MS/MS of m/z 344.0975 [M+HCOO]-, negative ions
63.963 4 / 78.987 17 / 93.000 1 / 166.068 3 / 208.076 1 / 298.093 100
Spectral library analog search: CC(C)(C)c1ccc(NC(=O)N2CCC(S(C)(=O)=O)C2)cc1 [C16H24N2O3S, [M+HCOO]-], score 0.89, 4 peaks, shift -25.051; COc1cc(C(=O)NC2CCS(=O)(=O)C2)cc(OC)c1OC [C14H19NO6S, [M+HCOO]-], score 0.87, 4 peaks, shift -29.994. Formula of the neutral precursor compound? C14H18FNO3S. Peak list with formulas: 298.093 C14H17FNO3S-, 166.068 C9H9FNO-, 78.987 CH3O2S-, 63.963 O2S-. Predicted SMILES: O=C(CCc1cccc(F)c1)NC1CCCS(=O)(=O)C1. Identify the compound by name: N-(1,1-dioxo-1lambda6-thian-3-yl)-3-(3-fluorophenyl)propanamide. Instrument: Bruker timsTOF Pro 2. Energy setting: stepped 20/40/60 eV. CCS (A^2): 179.1.
